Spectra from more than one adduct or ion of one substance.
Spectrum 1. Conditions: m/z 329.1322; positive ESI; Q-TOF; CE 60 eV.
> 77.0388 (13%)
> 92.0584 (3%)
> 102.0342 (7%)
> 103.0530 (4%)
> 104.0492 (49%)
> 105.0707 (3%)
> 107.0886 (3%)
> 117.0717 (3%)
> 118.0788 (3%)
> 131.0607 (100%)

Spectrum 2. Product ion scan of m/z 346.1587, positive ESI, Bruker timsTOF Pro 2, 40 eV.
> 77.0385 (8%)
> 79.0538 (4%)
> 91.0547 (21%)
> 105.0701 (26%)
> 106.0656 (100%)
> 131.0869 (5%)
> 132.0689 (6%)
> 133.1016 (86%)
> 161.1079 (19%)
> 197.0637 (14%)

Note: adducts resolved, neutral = 328.1249 from 329.1322 as [M+H]+, 328.1249 from 346.1587 as [M+NH4]+.
formula	C18H20N2O2S
fragments	from the [M+NH4]+ precursor, 197.0637 C10H13O2S+, 133.1016 C10H13+, 106.0656 C7H8N+, 91.0547 C7H7+, 77.0385 C6H5+
smiles	c1cc(C(C)(C)C)ccc1S(=O)(=O)N(CC#N)c1ccccc1
